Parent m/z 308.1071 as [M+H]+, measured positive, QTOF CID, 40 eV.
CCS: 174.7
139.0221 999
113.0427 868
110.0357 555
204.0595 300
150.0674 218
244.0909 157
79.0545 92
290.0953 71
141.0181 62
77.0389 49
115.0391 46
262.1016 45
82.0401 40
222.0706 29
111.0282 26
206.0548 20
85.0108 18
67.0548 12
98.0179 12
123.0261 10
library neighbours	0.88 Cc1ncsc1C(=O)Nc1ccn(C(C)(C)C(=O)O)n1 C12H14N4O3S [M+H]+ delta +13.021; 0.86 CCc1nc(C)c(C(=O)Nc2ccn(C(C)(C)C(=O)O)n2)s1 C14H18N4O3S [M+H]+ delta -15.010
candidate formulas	C14H17N3O3S (+2.5 ppm), C13H22ClNO3S (-3.5 ppm), C13H19ClFNO4 (+3.8 ppm), C17H13F4N (+4.6 ppm), C16H15F2NO3 (-7.1 ppm); 45 CHNOPSFCl formulas within 10 ppm
formula	C14H17N3O3S
fragments	290.0953 C14H16N3O2S+, 262.1016 C13H16N3OS+, 244.0909 C13H14N3S+, 204.0595 C10H10N3S+, 150.0674 C7H8N3O+, 139.0221 C7H7OS+, 113.0427 C6H9S+, 110.0357 C4H4N3O+
smiles	Cc1cc(C(=O)Nc2ccn(C(C)(C)C(=O)O)n2)sc1C
